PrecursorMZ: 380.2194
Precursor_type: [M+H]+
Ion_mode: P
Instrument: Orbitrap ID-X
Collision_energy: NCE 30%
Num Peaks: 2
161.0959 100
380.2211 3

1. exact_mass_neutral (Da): 379.2121
2. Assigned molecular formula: C20H25N7O
3. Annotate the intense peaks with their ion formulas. 161.0959 C11H13O+
4. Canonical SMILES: n1nc2c(N3CCN(C(=O)c4ccc(C(C)(C)C)cc4)CC3)ncnc2n1C
